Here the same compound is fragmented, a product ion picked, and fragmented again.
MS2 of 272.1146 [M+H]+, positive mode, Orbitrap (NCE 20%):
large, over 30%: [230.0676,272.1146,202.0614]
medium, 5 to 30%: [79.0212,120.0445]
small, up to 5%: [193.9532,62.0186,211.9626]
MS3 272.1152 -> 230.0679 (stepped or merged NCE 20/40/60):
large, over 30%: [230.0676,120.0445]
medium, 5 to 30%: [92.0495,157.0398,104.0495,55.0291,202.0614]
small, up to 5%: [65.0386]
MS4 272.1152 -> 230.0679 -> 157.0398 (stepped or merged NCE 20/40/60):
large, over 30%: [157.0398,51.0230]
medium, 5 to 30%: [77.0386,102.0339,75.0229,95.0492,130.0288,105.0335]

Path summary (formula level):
C13H14N5O2+ -(C3H6)-> C10H8N5O2+
formula: C13H13N5O2
class: Organoheterocyclic compounds / Triazolopyrimidines
smiles: CCCOc1ccccc1-c1nc2[nH][nH]nc-2c(=O)n1
name: Zaprinast
